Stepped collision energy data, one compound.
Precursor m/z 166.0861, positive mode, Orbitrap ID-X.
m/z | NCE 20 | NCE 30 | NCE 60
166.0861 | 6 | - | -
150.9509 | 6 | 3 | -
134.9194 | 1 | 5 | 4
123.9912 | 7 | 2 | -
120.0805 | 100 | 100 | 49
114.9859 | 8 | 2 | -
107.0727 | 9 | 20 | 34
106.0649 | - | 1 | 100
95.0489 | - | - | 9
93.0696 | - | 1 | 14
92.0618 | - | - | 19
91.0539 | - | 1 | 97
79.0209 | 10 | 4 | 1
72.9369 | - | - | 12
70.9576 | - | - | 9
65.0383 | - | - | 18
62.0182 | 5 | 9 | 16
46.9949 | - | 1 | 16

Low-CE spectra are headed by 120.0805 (C8H10N+); high-CE spectra are headed by 106.0649 (C7H8N+).
Question: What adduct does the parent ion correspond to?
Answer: [M+H]+
Question: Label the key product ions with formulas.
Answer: 120.0805 C8H10N+, 107.0727 C7H9N+, 106.0649 C7H8N+, 93.0696 C7H9+, 92.0618 C7H8+, 91.0539 C7H7+
Question: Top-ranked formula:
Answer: C9H11NO2
Question: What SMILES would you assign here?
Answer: c1(C)ccc(NCC(=O)O)cc1
Question: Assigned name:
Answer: p-Tolylamino-acetic acid
